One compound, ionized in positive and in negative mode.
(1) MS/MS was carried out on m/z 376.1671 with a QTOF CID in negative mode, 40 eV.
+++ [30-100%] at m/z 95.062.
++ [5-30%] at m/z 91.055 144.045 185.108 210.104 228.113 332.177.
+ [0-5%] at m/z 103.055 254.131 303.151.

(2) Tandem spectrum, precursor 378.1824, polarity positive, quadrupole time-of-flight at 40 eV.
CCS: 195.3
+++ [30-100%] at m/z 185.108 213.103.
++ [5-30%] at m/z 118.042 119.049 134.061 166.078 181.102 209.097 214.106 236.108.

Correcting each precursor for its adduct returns 377.1744 from 376.1671 as [M-H]-; 377.1751 from 378.1824 as [M+H]+.
Question: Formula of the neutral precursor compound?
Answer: C22H23N3O3
Question: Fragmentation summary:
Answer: from the [M-H]- precursor, 228.113 C13H14N3O-, 185.108 C12H13N2-, 144.045 C9H6NO-, 95.062 C5H7N2-, 91.055 C7H7-
Question: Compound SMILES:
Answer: c1(C)cc(C)n(Cc2cccc(C(=O)NC(Cc3ccccc3)C(=O)O)c2)n1
